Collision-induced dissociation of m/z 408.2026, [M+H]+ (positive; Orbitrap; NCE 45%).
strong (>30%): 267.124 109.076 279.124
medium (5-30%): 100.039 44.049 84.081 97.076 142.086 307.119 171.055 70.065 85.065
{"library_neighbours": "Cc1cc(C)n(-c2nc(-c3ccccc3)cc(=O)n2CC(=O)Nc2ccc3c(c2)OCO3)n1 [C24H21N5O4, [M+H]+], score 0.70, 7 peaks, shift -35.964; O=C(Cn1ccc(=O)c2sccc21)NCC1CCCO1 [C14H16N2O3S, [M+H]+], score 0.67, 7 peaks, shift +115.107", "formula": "C22H25N5O3", "fragments": "279.124 C16H15N4O+, 267.124 C15H15N4O+, 100.039 C4H6NO2+", "smiles": "Cc1cc(C)n(-c2nc(-c3ccccc3)cc(=O)n2CC(=O)NCC2CCCO2)n1"}
